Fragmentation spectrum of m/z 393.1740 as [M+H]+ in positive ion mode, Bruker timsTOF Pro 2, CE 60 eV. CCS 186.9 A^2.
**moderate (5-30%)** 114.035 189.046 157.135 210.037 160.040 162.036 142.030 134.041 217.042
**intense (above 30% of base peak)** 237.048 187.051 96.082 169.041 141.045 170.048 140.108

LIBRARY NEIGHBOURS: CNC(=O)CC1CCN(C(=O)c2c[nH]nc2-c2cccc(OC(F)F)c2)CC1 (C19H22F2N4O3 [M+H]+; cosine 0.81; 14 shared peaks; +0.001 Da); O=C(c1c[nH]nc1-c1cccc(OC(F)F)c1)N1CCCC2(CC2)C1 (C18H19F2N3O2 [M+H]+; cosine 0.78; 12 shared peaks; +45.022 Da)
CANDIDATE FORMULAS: C22H24N4OS (-0.9 ppm), C13H30ClFN4O4S (+1.8 ppm), C19H22F2N4O3 (+1.9 ppm), C15H30F2O7S (-3.3 ppm), C17H22ClFN8 (+6.9 ppm); 115 CHNOPSFCl formulas within 10 ppm
FORMULA: C19H22F2N4O3
SMILES: C(=O)(c1c[nH]nc1-c1cccc(OC(F)F)c1)N1CCCC(CCC(N)=O)C1
